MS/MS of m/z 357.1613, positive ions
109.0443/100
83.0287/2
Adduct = [M+H]+
Candidate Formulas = C20H21FN2O3 (+1.1 ppm), C17H26Cl2N4 (+1.6 ppm), C12H28N4O4S2 (-3.3 ppm), C23H20N2O2 (+4.3 ppm); 34 CHNOPSFCl formulas within 5 ppm
Formula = C20H21FN2O3
Smiles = O=C(COc1ccccc1)NCC1CC(=O)N(Cc2ccc(F)cc2)C1
Instrument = Orbitrap ID-X
Collision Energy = NCE 60%
